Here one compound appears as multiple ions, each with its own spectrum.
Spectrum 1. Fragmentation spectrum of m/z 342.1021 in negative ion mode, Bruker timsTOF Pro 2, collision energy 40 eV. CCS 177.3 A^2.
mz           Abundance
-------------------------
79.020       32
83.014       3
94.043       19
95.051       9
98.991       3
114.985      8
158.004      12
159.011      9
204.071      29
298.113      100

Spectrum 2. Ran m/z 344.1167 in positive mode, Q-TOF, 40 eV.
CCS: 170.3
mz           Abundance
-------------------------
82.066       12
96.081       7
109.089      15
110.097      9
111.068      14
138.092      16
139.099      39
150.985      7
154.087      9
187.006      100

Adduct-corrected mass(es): 343.1094 from 342.1021 as [M-H]-; 343.1094 from 344.1167 as [M+H]+.
1. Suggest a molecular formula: C15H21NO6S
2. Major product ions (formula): from the [M+H]+ precursor, 187.006 C7H7O4S+; 139.099 C8H13NO+; 138.092 C8H12NO+; 111.068 C6H9NO+; 109.089 C7H11N+
3. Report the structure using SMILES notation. Cc1oc(C)c(S(=O)(=O)N2CCCC3(CCOC3)C2)c1C(=O)O
